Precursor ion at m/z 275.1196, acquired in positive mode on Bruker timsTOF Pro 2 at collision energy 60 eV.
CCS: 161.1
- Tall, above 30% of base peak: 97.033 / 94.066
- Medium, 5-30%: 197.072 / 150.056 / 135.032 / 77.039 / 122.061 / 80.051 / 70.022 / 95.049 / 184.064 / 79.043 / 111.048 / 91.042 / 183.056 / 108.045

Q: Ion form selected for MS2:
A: [M+H]+
Q: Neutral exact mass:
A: 274.1118
Q: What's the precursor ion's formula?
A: C15H16FN2O2+
Q: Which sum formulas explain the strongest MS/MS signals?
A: 150.056 C8H8NO2+; 122.061 C7H8NO+; 97.033 C5H4FN+; 95.049 C6H7O+; 94.066 C6H8N+
Q: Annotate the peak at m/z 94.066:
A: C6H8N+
Q: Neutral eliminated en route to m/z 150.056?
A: C7H8FN
Q: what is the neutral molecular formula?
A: C15H15FN2O2
Q: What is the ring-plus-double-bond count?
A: 9
Q: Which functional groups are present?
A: amide, benzene ring, pyridine, aryl fluoride
Q: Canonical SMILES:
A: c1nccc(C(=O)N(C)c2ccccc2OCC)c1F
Q: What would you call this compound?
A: N-(2-ethoxyphenyl)-3-fluoro-N-methylpyridine-4-carboxamide
